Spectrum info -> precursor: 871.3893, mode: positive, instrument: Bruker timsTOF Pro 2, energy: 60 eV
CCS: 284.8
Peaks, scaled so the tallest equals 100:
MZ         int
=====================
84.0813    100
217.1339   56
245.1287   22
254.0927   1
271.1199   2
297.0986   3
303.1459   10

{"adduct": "[2M+H]+", "formula": "C23H25N5O4", "precursor_ion": "C46H51N10O8+", "fragments": "303.1459 C15H19N4O3+; 245.1287 C14H17N2O2+; 217.1339 C13H17N2O+; 84.0813 C5H10N+", "smiles": "COC(=O)c1n[nH]c2ccc(NC(=O)C3(NC(=O)NCc4ccccc4)CCCC3)cc12"}
